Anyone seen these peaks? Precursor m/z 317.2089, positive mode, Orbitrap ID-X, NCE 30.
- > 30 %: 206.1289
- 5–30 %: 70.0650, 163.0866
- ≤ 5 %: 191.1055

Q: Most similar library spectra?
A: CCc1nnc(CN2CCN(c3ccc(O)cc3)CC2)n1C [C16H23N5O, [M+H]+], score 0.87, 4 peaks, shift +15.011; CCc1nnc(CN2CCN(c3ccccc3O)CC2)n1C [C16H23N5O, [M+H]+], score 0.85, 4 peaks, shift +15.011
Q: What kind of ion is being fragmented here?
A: [M+H]+
Q: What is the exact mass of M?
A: 316.2012
Q: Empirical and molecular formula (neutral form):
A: C16H24N6O
Q: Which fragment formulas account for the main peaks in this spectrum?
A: 206.1289 C11H16N3O+, 191.1055 C10H13N3O+, 163.0866 C9H11N2O+, 70.0650 C4H8N+
Q: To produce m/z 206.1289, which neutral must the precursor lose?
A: C5H9N3
Q: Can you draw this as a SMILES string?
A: CCn1c(C)nnc1CN1CCN(c2cncc(OC)c2)CC1
